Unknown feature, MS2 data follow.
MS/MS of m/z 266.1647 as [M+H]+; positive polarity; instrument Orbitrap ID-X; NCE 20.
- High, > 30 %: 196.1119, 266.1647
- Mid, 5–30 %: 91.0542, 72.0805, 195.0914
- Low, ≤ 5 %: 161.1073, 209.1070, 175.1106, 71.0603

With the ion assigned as [M+H]+, the free molecule has mass 266.1647 - 1.0073 = 265.1574.
Tolerance 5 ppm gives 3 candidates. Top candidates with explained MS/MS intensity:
C7H17F2N9 -0.3 ppm, 90%
C9H23N5O2S +0.7 ppm, 13%
C17H19N3 -1.8 ppm, 100%
On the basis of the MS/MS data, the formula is C17H19N3 (-1.8 ppm; 10 rings and double bonds).
Interpreting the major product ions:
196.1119 C14H14N+, loss of C3H6N2
91.0542 C7H7+, loss of C10H13N3; benzyl/tropylium
It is antazoline, C17H19N3; SMILES string N1CCN=C1CN(Cc1ccccc1)c1ccccc1.
Assign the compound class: Benzene and substituted derivatives / Phenylmethylamines
